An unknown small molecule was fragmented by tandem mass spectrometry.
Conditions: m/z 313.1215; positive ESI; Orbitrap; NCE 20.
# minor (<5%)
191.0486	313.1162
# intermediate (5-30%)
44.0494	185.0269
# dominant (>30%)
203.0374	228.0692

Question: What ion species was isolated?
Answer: [M+H]+
Question: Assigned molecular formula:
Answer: C14H20N2O4S
Question: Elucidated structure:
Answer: COc1ccc(C)cc1S(=O)(=O)N(C)CC(=O)NC1CC1
Question: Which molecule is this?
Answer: N-cyclopropyl-2-[[(2-methoxy-5-methylphenyl)sulfonyl](methyl)amino]acetamide
